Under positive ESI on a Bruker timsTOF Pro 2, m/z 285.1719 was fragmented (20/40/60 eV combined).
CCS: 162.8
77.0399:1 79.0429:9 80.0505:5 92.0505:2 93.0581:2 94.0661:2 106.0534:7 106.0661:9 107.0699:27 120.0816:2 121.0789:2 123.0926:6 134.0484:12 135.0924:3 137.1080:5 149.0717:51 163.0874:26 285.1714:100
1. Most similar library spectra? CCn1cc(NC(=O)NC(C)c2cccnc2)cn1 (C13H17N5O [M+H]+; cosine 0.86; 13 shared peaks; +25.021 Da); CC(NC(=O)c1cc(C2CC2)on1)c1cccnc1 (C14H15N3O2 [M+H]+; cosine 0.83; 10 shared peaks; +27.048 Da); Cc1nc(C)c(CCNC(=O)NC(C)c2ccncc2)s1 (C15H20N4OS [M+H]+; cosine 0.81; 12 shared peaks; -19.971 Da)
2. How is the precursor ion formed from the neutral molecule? [M+H]+
3. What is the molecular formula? C16H20N4O
4. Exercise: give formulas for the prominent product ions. 163.0874 C9H11N2O+, 149.0717 C8H9N2O+, 134.0484 C7H6N2O+
5. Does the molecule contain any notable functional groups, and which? urea; pyridine
6. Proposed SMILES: CCC(NC(=O)NCc1ccc(C)nc1)c1ccncc1
7. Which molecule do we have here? 3-[(6-methylpyridin-3-yl)methyl]-1-[1-(pyridin-4-yl)propyl]urea
